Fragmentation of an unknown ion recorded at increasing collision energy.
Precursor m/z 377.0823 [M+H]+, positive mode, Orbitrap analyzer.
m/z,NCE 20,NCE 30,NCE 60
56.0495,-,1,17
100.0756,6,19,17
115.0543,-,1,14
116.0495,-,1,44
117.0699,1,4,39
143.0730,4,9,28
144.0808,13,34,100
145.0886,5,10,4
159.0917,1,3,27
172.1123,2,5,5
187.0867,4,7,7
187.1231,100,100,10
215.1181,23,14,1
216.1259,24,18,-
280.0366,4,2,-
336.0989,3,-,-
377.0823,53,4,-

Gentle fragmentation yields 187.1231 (C12H15N2+) as the main ion, while stronger fragmentation makes 144.0808 (C10H10N+) the main ion.
{"formula": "C19H18Cl2N2O2", "smiles": "CC(Oc1ccc(Cl)cc1Cl)C(=O)NN=C1CCCc2ccccc21"}
